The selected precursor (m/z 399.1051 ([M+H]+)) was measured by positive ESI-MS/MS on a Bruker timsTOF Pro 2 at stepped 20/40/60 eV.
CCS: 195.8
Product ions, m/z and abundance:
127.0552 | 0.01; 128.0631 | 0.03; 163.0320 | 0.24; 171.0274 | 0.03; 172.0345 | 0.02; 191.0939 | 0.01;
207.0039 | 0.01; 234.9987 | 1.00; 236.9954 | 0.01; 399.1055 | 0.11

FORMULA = C20H19ClN4OS
SMILES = C1CN(C(=O)c2cc(C)c(-c3cccc(Cl)c3)s2)CCN1c1ncccn1
